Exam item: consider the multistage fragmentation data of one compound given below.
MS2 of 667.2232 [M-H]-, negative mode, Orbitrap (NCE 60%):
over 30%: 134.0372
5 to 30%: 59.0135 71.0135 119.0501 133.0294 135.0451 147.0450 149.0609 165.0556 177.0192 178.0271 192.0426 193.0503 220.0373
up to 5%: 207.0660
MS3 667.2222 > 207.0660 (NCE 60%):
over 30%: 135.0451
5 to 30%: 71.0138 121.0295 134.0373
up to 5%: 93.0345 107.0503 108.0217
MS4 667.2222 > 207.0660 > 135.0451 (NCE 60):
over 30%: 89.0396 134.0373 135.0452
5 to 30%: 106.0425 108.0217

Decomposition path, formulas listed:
C31H39O16- -(C20H28O12)-> C11H11O4- -(C3H4O2)-> C8H7O2-
State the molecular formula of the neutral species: C31H40O16. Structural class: Terpene glycosides. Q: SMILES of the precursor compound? COc1ccc(C=CC(=O)OC2C(C)OC(OC3C=C(CO)C4C(OC5OC(CO)C(O)C(O)C5O)OC=CC34)C(O)C2O)cc1O. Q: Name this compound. Scropheanoside I.
